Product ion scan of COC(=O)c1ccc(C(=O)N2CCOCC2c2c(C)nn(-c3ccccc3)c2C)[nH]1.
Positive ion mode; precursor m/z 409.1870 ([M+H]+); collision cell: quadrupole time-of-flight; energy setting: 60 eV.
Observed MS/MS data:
strong (>30%): 120.0092 173.1084 215.1190
medium (5-30%): 118.0661 119.0249 163.0513 185.1088 258.1612
CCS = 204.9
